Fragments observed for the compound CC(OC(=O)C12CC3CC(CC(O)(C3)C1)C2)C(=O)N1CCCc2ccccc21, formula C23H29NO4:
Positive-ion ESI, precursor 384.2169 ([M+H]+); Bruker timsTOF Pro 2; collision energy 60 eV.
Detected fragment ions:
# major, 30-100%
151.112 [C10H15O+] 107.086 [C8H11+] 95.050 [C6H7O+] 93.070 [C7H9+]
# moderate, 5-30%
133.102 [C10H13+] 132.082 [C9H10N+] 109.065 [C7H9O+] 105.071 [C8H9+] 91.055 [C7H7+] 81.070 [C6H9+] 77.039 [C6H5+]
# minor, 0-5%
160.076 [C10H10NO+] 123.118 [C9H15+] 117.058 [C8H7N+] 109.102 [C8H13+] 79.055 [C6H7+]
CCS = 197.0
